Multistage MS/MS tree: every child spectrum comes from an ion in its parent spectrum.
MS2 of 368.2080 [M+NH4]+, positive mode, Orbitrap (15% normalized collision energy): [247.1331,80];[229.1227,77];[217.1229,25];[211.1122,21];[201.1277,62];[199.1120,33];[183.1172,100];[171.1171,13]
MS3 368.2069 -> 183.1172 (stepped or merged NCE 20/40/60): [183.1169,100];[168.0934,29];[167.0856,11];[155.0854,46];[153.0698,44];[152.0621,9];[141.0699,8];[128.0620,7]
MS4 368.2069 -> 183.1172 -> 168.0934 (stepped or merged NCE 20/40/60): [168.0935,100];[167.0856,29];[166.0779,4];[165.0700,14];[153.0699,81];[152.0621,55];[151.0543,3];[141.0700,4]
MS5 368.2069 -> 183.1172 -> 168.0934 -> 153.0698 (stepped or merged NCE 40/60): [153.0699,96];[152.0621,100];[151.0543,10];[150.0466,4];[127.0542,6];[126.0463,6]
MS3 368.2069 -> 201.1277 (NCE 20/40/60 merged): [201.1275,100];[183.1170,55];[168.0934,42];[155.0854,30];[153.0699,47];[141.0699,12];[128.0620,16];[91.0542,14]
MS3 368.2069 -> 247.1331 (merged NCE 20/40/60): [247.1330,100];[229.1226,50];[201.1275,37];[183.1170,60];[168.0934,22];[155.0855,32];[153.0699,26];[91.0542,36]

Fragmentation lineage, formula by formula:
C19H30NO6+ -(C5H15NO6)-> C14H15+ -(CH3)-> C13H12+ -(CH3)-> C12H9+
C19H30NO6+ -(C5H13NO5)-> C14H17O+
C19H30NO6+ -(C4H11NO3)-> C15H19O3+
Q: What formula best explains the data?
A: C19H26O6
Q: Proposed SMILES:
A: C=C(C)C(=O)OC1CC(CO)CCCC(CO)=CC2OC(=O)C(=C)C21
Q: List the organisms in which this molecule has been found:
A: Sigesbeckia orientalis, Parkinsonia aculeata
